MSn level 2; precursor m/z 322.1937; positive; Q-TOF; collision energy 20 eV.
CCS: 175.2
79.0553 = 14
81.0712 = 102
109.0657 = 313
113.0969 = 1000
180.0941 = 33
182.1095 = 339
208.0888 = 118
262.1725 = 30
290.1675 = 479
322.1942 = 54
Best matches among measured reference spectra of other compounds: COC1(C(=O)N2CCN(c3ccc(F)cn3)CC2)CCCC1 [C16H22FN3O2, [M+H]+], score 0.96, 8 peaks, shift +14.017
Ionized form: [M+H]+
Best-fit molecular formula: C17H24FN3O2
Write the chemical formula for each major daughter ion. 290.1675 C16H21FN3O+; 208.0888 C10H11FN3O+; 182.1095 C9H13FN3+; 113.0969 C7H13O+; 81.0712 C6H9+
Elucidated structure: COC1(C(=O)N2CCN(c3cccc(F)n3)CC2)CCCCC1
